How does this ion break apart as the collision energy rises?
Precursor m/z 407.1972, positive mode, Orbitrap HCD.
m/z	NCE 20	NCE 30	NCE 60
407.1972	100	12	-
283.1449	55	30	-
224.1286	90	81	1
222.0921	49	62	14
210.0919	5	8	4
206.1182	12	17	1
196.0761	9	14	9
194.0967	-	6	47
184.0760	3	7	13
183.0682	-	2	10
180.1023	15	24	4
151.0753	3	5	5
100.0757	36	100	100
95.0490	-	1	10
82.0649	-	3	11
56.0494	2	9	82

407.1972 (C24H27N2O4+) dominates at low energy and 100.0757 (C5H10NO+) at high energy.
Ionized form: [M+H]+
Which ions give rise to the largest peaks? 283.1449 C17H19N2O2+, 224.1286 C12H18NO3+, 222.0921 C15H12NO+, 206.1182 C12H16NO2+, 196.0761 C13H10NO+, 194.0967 C14H12N+, 184.0760 C12H10NO+, 180.1023 C10H14NO2+
Molecular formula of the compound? C24H26N2O4
Chemotaxonomic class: Carbazoles
Canonical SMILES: COc1ccccc1OCCNCC(O)COc1cccc2[nH]c3ccccc3c12
Identified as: carvedilol
